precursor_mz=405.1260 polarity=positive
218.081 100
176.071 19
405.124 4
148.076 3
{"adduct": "[M+H]+", "candidate_formulas": "C20H18F2N2O5 (+0.9 ppm), C12H17FN8O7 (-4.2 ppm), C17H26Cl2N4OS (-4.2 ppm), C12H23Cl2F5N4O (+4.5 ppm), C12H26ClN4O7P (-10.0 ppm); 190 CHNOPSFCl formulas within 10 ppm", "formula": "C20H18F2N2O5", "smiles": "CC1Oc2ccccc2N(CCC(=O)NC(C(=O)O)c2ccc(F)cc2F)C1=O", "instrument": "Bruker timsTOF Pro 2", "collision_energy": "20 eV", "ccs": "193.6"}
